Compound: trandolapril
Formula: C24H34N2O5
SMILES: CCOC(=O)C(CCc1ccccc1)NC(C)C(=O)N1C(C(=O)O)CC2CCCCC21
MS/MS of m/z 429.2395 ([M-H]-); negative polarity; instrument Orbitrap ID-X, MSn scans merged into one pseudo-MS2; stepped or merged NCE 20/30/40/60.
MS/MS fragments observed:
429.237 21 C24H33N2O5-
180.139 6 C11H18NO-
168.102 100 C9H14NO2-
122.097 2 C8H12N-
95.037 4 C5H5NO-
